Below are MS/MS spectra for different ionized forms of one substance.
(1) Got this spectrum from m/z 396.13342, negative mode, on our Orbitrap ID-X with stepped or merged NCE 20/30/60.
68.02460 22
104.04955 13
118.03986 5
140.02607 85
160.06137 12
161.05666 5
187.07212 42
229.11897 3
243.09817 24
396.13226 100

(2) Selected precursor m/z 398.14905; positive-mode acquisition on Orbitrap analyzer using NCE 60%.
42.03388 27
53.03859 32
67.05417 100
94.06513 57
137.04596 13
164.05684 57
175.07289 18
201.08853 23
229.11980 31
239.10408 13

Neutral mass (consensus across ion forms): 397.1407 from 396.13342 as [M-H]-; 397.1418 from 398.14905 as [M+H]+
1. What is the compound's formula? C19H20ClN7O
2. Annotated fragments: from the [M-H]- precursor, 243.09817 C11H11N6O-; 187.07212 C8H7N6-; 160.06137 C7H6N5-; 104.04955 C7H6N-; 68.02460 C2H2N3-
3. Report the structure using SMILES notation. Cc1ccc(NC(=O)C2CCCN(c3ccc(-n4cncn4)nn3)C2)c(Cl)c1
